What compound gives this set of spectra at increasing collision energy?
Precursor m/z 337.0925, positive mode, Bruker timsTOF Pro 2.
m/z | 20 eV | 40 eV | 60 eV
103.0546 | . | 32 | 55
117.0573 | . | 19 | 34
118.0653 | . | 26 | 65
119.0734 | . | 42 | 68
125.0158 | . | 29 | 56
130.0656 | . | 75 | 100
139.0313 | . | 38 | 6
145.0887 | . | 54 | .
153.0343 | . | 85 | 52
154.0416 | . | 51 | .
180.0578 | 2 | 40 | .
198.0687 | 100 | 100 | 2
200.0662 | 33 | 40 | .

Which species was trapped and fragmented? [M+H]+
Main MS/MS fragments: 180.0578 C10H11ClN+, 154.0416 C8H9ClN+, 145.0887 C10H11N+, 130.0656 C9H8N+, 119.0734 C8H9N+, 118.0653 C8H8N+, 117.0573 C8H7N+, 103.0546 C8H7+
What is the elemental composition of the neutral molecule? C14H16ClF3N2O2
Canonical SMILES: CC(NC(=O)N1CCOC(c2ccc(Cl)cc2)C1)C(F)(F)F
